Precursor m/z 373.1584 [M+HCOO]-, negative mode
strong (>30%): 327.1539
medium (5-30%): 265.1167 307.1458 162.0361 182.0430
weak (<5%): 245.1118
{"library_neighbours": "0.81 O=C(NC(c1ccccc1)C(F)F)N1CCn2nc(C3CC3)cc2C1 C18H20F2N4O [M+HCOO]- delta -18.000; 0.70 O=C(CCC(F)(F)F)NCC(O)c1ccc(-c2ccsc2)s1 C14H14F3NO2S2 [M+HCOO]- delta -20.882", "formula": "C16H22F2N2O3", "fragments": "327.1539 C16H21F2N2O3-, 307.1458 C16H20FN2O3-, 265.1167 C14H15F2N2O-, 245.1118 C11H15F2N2O2-, 182.0430 C9H6F2NO-, 162.0361 C9H5FNO-", "neutral_losses": "CH2O2 (formic acid from the adduct) to 327.1539", "smiles": "CC(NC(=O)N1CCCC(OCCO)C1)c1cccc(F)c1F", "instrument": "Bruker timsTOF Pro 2", "collision_energy": "20 eV", "ccs": "184.7"}
